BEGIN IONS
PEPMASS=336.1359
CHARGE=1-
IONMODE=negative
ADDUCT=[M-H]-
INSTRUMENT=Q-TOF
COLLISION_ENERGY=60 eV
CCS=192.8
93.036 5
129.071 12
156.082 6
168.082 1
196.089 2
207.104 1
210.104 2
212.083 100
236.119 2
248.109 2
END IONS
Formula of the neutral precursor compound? C19H19N3O3. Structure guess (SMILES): c12c(coc1C(=O)Nc1cc(-c3cc(C)cc(C)c3)n[nH]1)COCC2. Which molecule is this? N-[3-(3,5-dimethylphenyl)-1H-pyrazol-5-yl]-4H,6H,7H-furo[3,4-c]pyran-1-carboxamide.
